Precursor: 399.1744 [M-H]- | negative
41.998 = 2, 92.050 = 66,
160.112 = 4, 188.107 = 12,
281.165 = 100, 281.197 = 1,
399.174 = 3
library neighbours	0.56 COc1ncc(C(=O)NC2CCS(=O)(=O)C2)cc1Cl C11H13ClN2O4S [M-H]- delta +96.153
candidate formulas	C17H35Cl2N2O2P (+0.9 ppm), C22H28N2O3S (-1.0 ppm), C16H31Cl2FN4O2 (+2.2 ppm), C15H34ClN4O2PS (-3.0 ppm), C14H27ClF2N6O3 (+3.9 ppm); 50 CHNOPSFCl formulas within 5 ppm
formula	C22H28N2O3S
fragments	281.165 C18H21N2O-, 188.107 C12H14NO-, 160.112 C11H14N-, 92.050 C6H6N-
groups	sulfone; urea; benzene ring
smiles	CC(C)(C)c1ccc(CN(C(=O)Nc2ccccc2)C2CCS(=O)(=O)C2)cc1
instrument	Orbitrap ID-X
collision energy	15% (normalized)
